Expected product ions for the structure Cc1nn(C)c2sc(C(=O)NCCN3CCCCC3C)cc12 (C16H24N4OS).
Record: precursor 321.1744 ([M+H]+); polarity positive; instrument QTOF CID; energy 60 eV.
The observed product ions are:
mz,norm. int. [%]
110.0064,43
151.0333,7
179.0278,100
222.0703,5
Ion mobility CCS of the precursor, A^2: 180.9
